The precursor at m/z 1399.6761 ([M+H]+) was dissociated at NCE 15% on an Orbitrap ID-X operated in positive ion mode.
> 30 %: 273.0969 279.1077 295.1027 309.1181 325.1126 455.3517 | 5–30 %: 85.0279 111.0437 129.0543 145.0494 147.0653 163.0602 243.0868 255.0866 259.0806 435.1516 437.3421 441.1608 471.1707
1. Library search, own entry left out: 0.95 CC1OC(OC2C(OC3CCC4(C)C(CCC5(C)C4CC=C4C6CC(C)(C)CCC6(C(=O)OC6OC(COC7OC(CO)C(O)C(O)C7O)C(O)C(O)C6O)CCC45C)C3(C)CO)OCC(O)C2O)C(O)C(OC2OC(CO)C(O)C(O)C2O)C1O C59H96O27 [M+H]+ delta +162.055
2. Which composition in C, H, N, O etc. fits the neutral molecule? C65H106O32
3. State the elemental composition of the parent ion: C65H107O32+
4. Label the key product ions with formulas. 325.1126 C12H21O10+; 309.1181 C12H21O9+; 295.1027 C11H19O9+; 279.1077 C11H19O8+; 129.0543 C6H9O3+
5. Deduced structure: CC1OC(OC2C(OC3CCC4(C)C(CCC5(C)C4CC=C4C6CC(C)(C)CCC6(C(=O)OC6OC(COC7OC(CO)C(O)C(O)C7O)C(O)C(O)C6O)CCC45C)C3(C)CO)OCC(O)C2O)C(O)C(OC2OC(CO)C(OC3OC(CO)C(O)C(O)C3O)C(O)C2O)C1O
6. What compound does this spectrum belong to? Macranthoidin B
